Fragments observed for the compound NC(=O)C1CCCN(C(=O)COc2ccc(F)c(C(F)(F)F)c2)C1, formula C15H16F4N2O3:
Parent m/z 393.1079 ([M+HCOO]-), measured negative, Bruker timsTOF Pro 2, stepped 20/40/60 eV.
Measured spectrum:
[179.0124|100 [C7H3F4O-], 219.0074|8 [C9H3F4O2-], 347.1019|12 [C15H15F4N2O3-], 393.1074|4]
CCS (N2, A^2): 184.3
